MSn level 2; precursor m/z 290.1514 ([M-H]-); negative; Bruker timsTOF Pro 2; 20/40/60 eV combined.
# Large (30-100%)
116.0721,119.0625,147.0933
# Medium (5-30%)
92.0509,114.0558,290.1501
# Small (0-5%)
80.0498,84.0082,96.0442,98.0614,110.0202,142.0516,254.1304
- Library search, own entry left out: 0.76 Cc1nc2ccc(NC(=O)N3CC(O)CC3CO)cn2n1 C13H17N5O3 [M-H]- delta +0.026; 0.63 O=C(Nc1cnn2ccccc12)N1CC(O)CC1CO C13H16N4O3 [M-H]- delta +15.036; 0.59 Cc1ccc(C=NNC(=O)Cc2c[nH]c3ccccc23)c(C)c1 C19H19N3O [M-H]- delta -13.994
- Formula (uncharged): C15H21N3O3
- Putative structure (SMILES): C(O)C1CC(O)CN1C(=O)Nc1ccc(C2CCC2)cn1
